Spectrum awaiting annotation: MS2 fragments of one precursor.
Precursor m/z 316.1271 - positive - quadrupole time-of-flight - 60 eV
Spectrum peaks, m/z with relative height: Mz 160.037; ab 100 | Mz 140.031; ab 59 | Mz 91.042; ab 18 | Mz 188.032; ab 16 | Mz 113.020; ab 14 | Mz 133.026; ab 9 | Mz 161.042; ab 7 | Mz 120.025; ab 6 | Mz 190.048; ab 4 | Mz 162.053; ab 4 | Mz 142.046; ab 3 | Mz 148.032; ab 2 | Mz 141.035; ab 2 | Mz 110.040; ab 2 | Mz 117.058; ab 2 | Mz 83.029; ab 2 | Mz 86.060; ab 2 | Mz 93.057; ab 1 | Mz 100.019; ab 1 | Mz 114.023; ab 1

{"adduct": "[M+H]+", "neutral_mass": "315.1195", "fragments": "190.048 C8H7F3NO+; 188.032 C8H5F3NO+; 162.053 C7H7F3N+; 160.037 C7H5F3N+; 140.031 C7H4F2N+; 120.025 C7H3FN+; 91.042 C6H5N+", "formula": "C14H16F3N3O2", "rdbe": "7", "groups": "amide, lactam, pyridine, trifluoromethyl", "name": "7-methyl-1-[2-methyl-5-(trifluoromethyl)pyridine-3-carbonyl]-1,4-diazepan-5-one", "smiles": "Cc1ncc(C(F)(F)F)cc1C(=O)N1CCNC(=O)CC1C"}
